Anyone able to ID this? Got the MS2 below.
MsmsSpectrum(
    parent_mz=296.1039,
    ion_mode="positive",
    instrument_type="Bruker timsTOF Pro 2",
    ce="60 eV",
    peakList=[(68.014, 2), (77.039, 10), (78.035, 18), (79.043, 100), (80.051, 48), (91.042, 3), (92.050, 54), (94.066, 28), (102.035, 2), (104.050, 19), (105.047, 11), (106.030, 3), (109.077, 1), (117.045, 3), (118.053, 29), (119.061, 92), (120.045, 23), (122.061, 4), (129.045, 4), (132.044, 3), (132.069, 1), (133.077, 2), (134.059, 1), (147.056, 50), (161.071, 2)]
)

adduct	[M+H]+
neutral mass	295.0957
formula	C16H13N3O3
smiles	Cc1cccc(O)c1NC(=O)c1cc(-c2ccncc2)on1
